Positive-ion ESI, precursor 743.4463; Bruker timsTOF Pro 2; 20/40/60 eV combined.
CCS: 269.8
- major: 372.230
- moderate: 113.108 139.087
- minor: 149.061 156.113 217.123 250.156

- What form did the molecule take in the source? [2M+H]+
- What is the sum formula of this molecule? C21H29N3O3
- Assigned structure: O=C(NCC1(c2ccc3c(c2)OCCO3)CCCC1)N1CC2CCC1CN2
